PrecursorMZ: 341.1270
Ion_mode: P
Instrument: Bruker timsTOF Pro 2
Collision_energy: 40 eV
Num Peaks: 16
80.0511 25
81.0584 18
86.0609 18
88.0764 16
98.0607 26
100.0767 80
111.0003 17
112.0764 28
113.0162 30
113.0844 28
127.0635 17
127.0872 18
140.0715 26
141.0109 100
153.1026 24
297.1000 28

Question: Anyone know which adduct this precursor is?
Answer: [M+H]+
Question: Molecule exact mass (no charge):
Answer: 340.1190
Question: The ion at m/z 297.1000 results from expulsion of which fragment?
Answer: C2H4O
Question: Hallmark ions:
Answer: 100.0767 = methylene-morpholinium
Question: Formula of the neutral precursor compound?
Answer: C16H21ClN2O4
Question: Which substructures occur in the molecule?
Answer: amide, alcohol, tertiary amine, benzene ring, morpholine, pyrrolidine, aryl chloride
Question: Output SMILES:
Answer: O=C(COc1ccccc1Cl)N1CC(O)C(N2CCOCC2)C1
